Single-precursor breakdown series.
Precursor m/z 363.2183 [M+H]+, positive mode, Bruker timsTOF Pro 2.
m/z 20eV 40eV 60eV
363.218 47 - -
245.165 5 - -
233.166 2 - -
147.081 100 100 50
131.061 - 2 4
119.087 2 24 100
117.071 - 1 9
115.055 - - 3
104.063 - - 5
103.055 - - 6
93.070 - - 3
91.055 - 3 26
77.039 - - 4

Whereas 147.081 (C10H11O+) is the most intense fragment under gentle conditions, 119.087 (C9H11+) prevails under harsh ones.
Peak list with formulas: 147.081 C10H11O+; 119.087 C9H11+. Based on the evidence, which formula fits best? C22H26N4O. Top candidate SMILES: Cc1cc(C)c(C(=O)N2CCN(Cc3nc4ccccc4[nH]3)CC2)c(C)c1.
